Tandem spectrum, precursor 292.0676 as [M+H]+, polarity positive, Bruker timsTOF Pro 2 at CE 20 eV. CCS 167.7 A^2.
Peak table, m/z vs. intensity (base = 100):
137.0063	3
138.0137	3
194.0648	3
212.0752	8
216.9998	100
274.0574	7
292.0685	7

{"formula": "C11H17NO4S2", "name": "N-[(2R)-2-hydroxypropyl]-4-(methanesulfonylmethyl)-5-methylthiophene-2-carboxamide", "smiles": "Cc1sc(C(=O)NCC(C)O)cc1CS(C)(=O)=O"}
